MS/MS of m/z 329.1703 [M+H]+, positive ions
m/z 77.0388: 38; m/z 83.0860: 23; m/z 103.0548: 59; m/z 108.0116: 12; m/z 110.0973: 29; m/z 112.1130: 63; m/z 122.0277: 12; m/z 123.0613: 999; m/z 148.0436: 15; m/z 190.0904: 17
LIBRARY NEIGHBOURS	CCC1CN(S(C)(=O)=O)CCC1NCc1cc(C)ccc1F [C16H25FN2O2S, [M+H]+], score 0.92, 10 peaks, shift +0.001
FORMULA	C16H25FN2O2S
FRAGMENTS	123.0613 C8H8F+; 112.1130 C7H14N+; 77.0388 C6H5+
GROUPS	secondary amine; sulfonamide; benzene ring; piperidine; aryl fluoride
SMILES	CS(=O)(=O)N1CCC(NCc2ccc(C)c(F)c2)C(CC)C1
INSTRUMENT	Bruker timsTOF Pro 2
COLLISION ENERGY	40 eV
CCS	174.2
